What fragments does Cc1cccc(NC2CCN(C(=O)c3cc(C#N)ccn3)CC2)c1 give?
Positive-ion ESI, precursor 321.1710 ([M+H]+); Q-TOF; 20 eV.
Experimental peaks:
<mzs>84.0812 103.0296 108.0813 110.0606 120.0811 131.0243 160.0507 214.0980 238.0976 321.1713</mzs>
<intensities>40 4 6 3 5 9 24 100 5 19</intensities>
<annotation>"C5H10N+" "C6H3N2+" "C7H10N+" "C6H8NO+" "C8H10N+" "C7H3N2O+" "C8H6N3O+" "C12H12N3O+" "" "C19H21N4O+"</annotation>
Ion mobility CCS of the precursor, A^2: 181.5
